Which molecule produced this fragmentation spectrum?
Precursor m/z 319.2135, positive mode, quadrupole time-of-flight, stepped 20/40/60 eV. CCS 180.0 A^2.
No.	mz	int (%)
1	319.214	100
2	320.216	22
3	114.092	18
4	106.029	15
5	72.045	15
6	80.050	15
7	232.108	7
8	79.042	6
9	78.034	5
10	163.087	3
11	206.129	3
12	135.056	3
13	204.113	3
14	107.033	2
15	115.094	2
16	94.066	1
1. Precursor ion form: [M+H]+
2. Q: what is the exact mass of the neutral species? 318.2056
3. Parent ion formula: C17H27N4O2+
4. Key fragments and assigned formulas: 114.092 C6H12NO+; 106.029 C6H4NO+; 72.045 C3H6NO+
5. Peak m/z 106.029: C6H4NO+
6. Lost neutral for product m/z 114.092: C11H15N3O
7. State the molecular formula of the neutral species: C17H26N4O2
8. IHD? 7
9. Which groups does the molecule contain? amide, urea, pyridine
10. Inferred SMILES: CCN(C(=O)N1CCCN(C(=O)c2ccncc2)CC1)C(C)C
